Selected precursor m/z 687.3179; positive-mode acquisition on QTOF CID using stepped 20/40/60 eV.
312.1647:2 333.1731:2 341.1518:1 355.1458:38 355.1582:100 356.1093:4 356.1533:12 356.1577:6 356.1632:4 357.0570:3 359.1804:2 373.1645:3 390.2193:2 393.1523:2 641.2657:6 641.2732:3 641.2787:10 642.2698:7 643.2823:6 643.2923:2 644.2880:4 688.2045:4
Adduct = [2M+Na]+
Neutral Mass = 332.1649
Formula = C17H21FN4O2
